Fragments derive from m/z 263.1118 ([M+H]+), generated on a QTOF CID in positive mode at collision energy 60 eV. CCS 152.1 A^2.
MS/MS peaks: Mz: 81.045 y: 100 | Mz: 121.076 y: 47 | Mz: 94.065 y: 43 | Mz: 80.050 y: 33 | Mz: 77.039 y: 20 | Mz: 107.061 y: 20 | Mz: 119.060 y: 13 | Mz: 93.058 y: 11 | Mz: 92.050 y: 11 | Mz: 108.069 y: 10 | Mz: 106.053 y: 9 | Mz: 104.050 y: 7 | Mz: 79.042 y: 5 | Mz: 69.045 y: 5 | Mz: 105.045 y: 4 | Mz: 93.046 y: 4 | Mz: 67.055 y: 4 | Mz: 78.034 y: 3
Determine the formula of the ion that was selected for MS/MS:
C10H14F3N4O+
Formula:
C10H13F3N4O
How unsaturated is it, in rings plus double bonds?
5
Tentative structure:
FC(F)(F)CNC(=O)N1CCCC1c1ccn[nH]1
